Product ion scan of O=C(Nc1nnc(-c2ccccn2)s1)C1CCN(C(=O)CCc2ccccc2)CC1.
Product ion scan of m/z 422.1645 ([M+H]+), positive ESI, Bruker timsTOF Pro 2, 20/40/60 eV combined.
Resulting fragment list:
(179.039;100) C7H7N4S+ / (422.166;92) C22H24N5O2S+
(112.076;65) C6H10NO+ / (84.081;19) C5H10N+
(105.070;12) C8H9+ / (105.045;7) C6H5N2+
(290.108;6) C13H16N5OS+ / (94.066;3) C6H8N+
(91.055;3) C7H7+ / (137.017;3)
(75.002;2)
